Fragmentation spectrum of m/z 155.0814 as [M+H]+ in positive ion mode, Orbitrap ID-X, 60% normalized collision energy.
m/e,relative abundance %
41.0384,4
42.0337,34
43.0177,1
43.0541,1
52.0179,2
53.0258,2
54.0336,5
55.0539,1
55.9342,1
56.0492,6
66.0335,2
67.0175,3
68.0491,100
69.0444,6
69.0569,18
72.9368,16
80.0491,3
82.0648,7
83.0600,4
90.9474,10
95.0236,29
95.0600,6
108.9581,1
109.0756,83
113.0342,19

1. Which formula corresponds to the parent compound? C7H10N2O2
2. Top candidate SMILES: Cc1nn(C)cc1CC(=O)O
